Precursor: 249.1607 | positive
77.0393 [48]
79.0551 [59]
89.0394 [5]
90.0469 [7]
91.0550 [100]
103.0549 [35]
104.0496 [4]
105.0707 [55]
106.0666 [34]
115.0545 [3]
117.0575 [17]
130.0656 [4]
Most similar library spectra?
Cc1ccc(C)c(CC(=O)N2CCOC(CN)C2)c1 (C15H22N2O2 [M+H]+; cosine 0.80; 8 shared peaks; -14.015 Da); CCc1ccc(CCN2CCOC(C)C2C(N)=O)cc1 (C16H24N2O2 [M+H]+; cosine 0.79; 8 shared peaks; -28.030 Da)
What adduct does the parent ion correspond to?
[M+H]+
Formula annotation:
C14H20N2O2
Groups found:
amide, primary amine, benzene ring, morpholine
Structure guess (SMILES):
CCC1CN(C(=O)C(N)c2ccccc2)CCO1
Instrument:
Bruker timsTOF Pro 2
Which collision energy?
60 eV
Collision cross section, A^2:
158.8
